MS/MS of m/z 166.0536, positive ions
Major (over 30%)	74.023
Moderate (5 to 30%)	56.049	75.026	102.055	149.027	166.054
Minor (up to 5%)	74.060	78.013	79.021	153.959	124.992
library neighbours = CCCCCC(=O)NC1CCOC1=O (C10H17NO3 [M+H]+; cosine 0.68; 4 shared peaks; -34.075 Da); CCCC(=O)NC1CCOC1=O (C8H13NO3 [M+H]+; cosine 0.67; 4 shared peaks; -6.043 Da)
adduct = [M+H]+
neutral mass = 165.0460
candidate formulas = C5H11NO3S (+2.2 ppm), C5H9ClFN3 (-3.5 ppm)
formula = C5H11NO3S
fragments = 149.027 C5H9O3S+; 102.055 C4H8NO2+; 75.026 C3H7S+; 74.023 C2H4NO2+; 56.049 C3H6N+
rdbe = 1
class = Organic acids and derivatives > Carboxylic acids and derivatives > Amino acids, peptides, and analogues
smiles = C[S+]([O-])CCC(N)C(=O)O
reported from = Bombyx mori
instrument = Orbitrap ID-X
collision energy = 20% (normalized)
